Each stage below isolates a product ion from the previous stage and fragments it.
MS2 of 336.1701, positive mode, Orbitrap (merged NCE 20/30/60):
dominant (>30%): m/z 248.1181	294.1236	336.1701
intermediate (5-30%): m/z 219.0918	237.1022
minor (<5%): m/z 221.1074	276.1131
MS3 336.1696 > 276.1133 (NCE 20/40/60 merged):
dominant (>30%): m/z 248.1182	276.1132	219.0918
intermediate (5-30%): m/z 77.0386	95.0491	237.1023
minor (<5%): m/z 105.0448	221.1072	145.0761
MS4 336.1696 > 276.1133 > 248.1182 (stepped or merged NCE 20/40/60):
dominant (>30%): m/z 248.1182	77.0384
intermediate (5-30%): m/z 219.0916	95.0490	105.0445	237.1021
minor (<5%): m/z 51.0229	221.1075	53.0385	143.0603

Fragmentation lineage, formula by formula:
C20H22N3O2+ -(C3H8O)-> C17H14N3O+ -(CO)-> C16H14N3+
Q: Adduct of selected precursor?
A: [M+H]+
Q: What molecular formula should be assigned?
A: C20H21N3O2
Q: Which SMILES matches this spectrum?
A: n1c(NCC(=O)OC(C)C)nc2ccc(C)cc2c1-c1ccccc1
